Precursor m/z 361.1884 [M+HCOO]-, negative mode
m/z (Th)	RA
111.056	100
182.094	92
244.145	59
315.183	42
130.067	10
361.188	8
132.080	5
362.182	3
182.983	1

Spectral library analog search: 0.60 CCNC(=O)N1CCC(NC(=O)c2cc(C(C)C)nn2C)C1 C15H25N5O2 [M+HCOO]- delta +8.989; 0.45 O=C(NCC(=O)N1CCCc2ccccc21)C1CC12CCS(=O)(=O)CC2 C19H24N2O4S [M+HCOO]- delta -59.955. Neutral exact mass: 316.1899. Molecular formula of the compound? C17H24N4O2. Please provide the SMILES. N(CC)C(=O)N1CCC(NC(=O)NC2CC2c2ccccc2)C1. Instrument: Bruker timsTOF Pro 2. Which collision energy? stepped 20/40/60 eV. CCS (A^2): 195.3.
